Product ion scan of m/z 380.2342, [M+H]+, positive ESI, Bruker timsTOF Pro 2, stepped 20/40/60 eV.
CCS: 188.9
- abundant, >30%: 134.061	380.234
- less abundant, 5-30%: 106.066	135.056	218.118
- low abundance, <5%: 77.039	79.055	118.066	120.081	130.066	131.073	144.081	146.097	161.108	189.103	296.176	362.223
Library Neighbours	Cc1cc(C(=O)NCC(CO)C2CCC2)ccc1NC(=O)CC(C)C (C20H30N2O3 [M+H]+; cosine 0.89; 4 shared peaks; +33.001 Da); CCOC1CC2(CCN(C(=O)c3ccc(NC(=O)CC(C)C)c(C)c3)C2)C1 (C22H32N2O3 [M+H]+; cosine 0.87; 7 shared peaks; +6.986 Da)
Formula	C23H29N3O2
Diagnostic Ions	77.039 = phenyl
Groups	amide, benzene ring, pyridine, piperidine
Smiles	Cc1cc(C(=O)N2CCC(c3ccncc3)CC2)ccc1NC(=O)CC(C)C
